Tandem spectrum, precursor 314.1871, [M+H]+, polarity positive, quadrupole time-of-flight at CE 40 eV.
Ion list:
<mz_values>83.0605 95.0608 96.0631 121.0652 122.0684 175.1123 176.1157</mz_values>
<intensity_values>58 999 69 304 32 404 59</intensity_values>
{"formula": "C18H23N3O2", "smiles": "COc1ccc(C2(C(=O)NCc3ccnn3C)CCCC2)cc1"}
